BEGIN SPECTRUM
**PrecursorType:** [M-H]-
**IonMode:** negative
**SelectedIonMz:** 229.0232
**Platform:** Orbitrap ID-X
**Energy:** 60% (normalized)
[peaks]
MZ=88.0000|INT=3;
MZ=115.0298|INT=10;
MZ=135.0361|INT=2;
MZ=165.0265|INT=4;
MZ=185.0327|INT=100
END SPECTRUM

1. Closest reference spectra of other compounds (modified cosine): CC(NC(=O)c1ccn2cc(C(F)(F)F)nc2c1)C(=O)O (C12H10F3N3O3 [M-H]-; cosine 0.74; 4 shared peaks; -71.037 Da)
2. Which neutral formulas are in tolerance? C5H11ClN2O6 (-0.4 ppm), C9H5F3N2O2 (+0.7 ppm), C7H10N4OS2 (+3.8 ppm); 12 CHNOPSFCl formulas within 5 ppm
3. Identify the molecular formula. C9H5F3N2O2
4. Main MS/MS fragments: 185.0327 C8H4F3N2-; 165.0265 C8H3F2N2-; 115.0298 C7H3N2-
5. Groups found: carboxylic acid, benzene ring, imidazole, trifluoromethyl
6. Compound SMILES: O=C(O)c1ccc2nc(C(F)(F)F)[nH]c2c1
